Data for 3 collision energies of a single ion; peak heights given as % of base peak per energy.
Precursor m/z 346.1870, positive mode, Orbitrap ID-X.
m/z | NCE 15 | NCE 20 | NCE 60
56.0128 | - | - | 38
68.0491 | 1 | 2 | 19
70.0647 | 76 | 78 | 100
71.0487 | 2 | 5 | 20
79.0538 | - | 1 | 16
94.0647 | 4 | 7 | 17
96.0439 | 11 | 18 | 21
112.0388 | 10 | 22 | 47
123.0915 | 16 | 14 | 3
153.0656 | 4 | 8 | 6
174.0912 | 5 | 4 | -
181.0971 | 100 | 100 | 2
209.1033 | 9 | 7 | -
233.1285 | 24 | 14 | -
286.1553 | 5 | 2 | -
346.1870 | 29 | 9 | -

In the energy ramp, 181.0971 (C9H13N2O2+) starts as the base peak and 70.0647 (C4H8N+) ends as it.
- Which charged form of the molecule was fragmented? [M+H]+
- Main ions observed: 233.1285 C13H17N2O2+; 181.0971 C9H13N2O2+; 96.0439 C5H6NO+; 94.0647 C6H8N+; 79.0538 C6H7+; 70.0647 C4H8N+; 68.0491 C4H6N+; 56.0128 C2H2NO+
- what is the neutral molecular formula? C17H23N5O3
- Annotation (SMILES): CCOc1ccccc1NC(=O)N1CCC(n2cc(COC)nn2)C1
